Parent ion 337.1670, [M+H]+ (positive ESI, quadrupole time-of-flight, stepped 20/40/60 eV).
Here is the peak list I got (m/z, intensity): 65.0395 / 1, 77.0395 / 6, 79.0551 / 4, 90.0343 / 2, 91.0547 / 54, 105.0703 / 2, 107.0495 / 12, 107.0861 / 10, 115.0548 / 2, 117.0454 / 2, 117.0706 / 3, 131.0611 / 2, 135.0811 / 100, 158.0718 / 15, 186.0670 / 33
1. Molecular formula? C19H20N4O2
2. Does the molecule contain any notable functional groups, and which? amide; benzene ring
3. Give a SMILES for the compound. CCOc1ccccc1CNC(=O)c1ccc(-c2ncn(C)n2)cc1
4. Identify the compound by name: N-[(2-ethoxyphenyl)methyl]-4-(1-methyl-1H-1,2,4-triazol-3-yl)benzamide
